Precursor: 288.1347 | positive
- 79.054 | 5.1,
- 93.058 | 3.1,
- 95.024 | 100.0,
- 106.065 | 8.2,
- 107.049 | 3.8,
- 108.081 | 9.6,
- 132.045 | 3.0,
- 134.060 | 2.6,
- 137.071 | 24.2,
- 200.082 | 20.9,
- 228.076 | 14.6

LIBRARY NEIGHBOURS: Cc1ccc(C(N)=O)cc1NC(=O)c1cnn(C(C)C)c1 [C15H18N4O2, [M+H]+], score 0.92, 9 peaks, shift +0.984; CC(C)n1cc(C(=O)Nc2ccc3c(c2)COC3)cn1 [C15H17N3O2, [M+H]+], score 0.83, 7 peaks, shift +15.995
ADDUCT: [M+H]+
NEUTRAL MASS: 287.1270
CANDIDATE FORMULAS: C15H17N3O3 (+1.5 ppm), C10H17F4N3O2 (+6.0 ppm), C10H23FNO5P (-8.2 ppm); 28 CHNOPSFCl formulas within 10 ppm
FORMULA: C15H17N3O3
FRAGMENTS: 200.082 C11H10N3O+; 137.071 C7H9N2O+; 95.024 C4H3N2O+
SMILES: Cc1ccc(NC(=O)c2cnn(C(C)C)c2)cc1C(=O)O
NAME: 2-methyl-5-[1-(propan-2-yl)-1H-pyrazole-4-amido]benzoic acid
INSTRUMENT: Bruker timsTOF Pro 2
COLLISION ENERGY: 40 eV
CCS: 168.4
